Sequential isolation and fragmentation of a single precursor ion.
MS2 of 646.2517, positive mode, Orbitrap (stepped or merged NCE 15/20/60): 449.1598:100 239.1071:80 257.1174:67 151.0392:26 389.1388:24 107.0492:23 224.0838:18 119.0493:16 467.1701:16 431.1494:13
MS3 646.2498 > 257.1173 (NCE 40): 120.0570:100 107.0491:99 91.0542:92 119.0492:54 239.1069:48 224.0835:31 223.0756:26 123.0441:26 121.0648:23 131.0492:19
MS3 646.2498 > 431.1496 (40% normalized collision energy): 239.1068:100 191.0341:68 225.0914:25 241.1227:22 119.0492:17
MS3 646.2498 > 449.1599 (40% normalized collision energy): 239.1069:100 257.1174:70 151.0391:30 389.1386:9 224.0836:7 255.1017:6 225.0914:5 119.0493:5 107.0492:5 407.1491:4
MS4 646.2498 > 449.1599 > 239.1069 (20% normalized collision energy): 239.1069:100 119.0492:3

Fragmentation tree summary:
C32H40NO13+ -(C6H17NO7)-> C26H23O6+
C32H40NO13+ -(C6H15NO6)-> C26H25O7+
ADDUCT: [M+NH4]+
FORMULA: C32H36O13
CLASS: Macrolides and analogues
NP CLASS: Terpenoids > Monoterpenoids
SMILES: CC=C1C(OC2OC(CO)C(O)C(O)C2O)OC=C2C(=O)OCCc3ccc(O)c(c3)Oc3ccc(cc3)CCOC(=O)CC21
REPORTED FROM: Fraxinus uhdei
